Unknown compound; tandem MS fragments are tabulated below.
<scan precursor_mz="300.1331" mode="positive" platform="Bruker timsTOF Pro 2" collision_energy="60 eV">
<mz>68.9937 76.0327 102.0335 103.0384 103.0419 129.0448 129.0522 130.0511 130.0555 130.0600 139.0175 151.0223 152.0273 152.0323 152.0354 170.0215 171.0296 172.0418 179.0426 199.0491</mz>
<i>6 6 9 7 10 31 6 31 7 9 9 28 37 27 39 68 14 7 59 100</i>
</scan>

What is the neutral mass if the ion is [M+H]+? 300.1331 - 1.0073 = 299.1258 Da.
There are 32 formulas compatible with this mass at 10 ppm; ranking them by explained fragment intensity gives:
C14H16F3N3O +4.3 ppm, 81%
C11H17N5O5 +9.5 ppm, 74%
C12H13N9O +5.1 ppm, 64%
C9H14FN9O2 +1.3 ppm, 63%
C14H19F2N3S -3.2 ppm, 63%
Going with C14H16F3N3O here - most fragments fit it, +4.3 ppm off, RDBE 7.
The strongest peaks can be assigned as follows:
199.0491 C9H6F3N2+, loss of C5H11NO
171.0296 C8H4F3N+, loss of C6H13N2O
170.0215 C8H3F3N+, loss of C6H14N2O
129.0448 C8H5N2+, loss of C6H12F3NO
103.0419 C7H5N+, loss of C7H12F3N2O
Annotated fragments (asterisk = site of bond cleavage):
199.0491 *CNc1ccc(C#N)c(C(F)(F)F)c1
171.0296 *c1ccc(C#N)c(C(F)(F)F)c1
170.0215 *c1ccc(C#N)c(C(F)(F)F)c1
129.0448 *CNc1ccc(C#N)c(*)c1
Annotation: c1(C(F)(F)F)cc(NCC(=O)NC(C)(C)C)ccc1C#N, C14H16F3N3O
